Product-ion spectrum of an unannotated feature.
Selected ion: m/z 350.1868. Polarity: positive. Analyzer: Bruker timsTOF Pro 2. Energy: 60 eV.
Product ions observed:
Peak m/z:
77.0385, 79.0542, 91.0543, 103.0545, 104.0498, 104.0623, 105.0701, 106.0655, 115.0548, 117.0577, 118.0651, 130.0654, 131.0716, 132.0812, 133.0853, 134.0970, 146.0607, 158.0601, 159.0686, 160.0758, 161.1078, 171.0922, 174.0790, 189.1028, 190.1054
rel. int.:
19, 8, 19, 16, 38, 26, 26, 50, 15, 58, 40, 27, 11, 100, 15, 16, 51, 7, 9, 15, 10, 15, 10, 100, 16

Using [M+H]+, the arithmetic 350.1868 - 1.0073 gives 349.1795 Da for M.
Taking C21H23N3O2 from the 39 candidates at 10 ppm (+1.4 ppm error, RDBE 12).
Formulas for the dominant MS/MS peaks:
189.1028 C11H13N2O+, loss of C10H11NO
146.0607 C9H8NO+, loss of C12H16N2O
132.0812 C9H10N+, loss of C12H14N2O2
130.0654 C9H8N+, loss of C12H16N2O2
118.0651 C8H8N+, loss of C13H16N2O2
117.0577 C8H7N+, loss of C13H17N2O2
106.0655 C7H8N+, loss of C14H16N2O2
104.0623 C8H8+, loss of C13H16N3O2
104.0498 C7H6N+, loss of C14H18N2O2
Everything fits 2-methyl-7-{[2-oxo-2-(1,2,3,4-tetrahydroquinolin-1-yl)ethyl]amino}-1,2,3,4-tetrahydroisoquinolin-1-one, C21H23N3O2, SMILES CN1CCc2ccc(NCC(=O)N3CCCc4ccccc43)cc2C1=O.
